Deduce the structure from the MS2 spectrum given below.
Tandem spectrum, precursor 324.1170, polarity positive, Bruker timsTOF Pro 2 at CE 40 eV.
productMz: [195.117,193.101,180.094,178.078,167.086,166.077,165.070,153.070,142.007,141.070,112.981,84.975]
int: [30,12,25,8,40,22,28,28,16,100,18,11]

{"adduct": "[M+H]+", "formula": "C18H17N3OS", "groups": "amide; benzene ring; pyrrolidine", "smiles": "c1(CC2CCCN2C(=O)c2csnn2)cccc2ccccc12"}
